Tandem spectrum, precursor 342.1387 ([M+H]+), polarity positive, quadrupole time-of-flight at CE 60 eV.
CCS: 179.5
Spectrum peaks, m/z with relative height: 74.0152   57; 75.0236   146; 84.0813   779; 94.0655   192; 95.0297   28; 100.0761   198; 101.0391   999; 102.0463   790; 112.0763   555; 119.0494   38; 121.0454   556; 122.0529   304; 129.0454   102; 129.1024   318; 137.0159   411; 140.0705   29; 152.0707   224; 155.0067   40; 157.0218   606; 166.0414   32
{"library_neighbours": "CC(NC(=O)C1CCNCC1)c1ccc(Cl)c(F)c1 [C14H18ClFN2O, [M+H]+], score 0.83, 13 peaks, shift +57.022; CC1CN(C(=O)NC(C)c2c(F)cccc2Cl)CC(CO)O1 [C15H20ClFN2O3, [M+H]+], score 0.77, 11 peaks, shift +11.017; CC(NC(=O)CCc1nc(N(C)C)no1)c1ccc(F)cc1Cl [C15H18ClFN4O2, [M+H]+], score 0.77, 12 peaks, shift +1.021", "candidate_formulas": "C9H21ClFN9S (+0.3 ppm), C11H18F3N5O4 (+1.0 ppm), C16H21ClFN3O2 (+2.3 ppm); 54 CHNOPSFCl formulas within 10 ppm", "formula": "C16H21ClFN3O2", "fragments": "157.0218 C8H7ClF+; 152.0707 C8H10NO2+; 129.1024 C6H13N2O+; 122.0529 C8H7F+; 121.0454 C8H6F+; 112.0763 C6H10NO+; 101.0391 C8H5+; 84.0813 C5H10N+", "groups": "amide, secondary amine, benzene ring, piperidine, aryl fluoride, aryl chloride", "smiles": "CC(NCC(=O)N1CCCC(C(N)=O)C1)c1ccc(F)c(Cl)c1", "name": "1-(2-{[1-(3-chloro-4-fluorophenyl)ethyl]amino}acetyl)piperidine-3-carboxamide"}
